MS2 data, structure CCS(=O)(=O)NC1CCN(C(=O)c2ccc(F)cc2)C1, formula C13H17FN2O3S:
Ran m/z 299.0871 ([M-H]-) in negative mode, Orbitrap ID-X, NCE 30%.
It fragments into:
Strong, over 30% at m/z 63.962; 64.970; 93.001; 108.012; 207.092; 271.054; 299.085.
Medium, 5 to 30% at m/z 79.980; 120.011; 138.035; 148.043; 252.036.
Weak, up to 5% at m/z 61.970; 191.061; 241.044.
